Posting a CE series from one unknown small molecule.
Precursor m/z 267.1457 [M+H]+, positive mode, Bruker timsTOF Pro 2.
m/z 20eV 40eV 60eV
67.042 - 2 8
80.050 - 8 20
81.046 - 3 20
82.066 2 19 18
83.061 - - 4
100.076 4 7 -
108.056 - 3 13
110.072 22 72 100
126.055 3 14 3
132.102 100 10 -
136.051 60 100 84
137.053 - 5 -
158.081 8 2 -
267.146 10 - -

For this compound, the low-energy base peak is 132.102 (C6H14NO2+) and the high-energy base peak is 110.072 (C5H8N3+).
{"fragments": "136.051 C6H6N3O+; 132.102 C6H14NO2+; 126.055 C6H8NO2+; 110.072 C5H8N3+; 108.056 C5H6N3+; 82.066 C5H8N+; 81.046 C4H5N2+; 80.050 C5H6N+", "formula": "C12H18N4O3", "smiles": "N1(C(=O)Nc2ccnnc2C)CC(OC)CC1CO"}
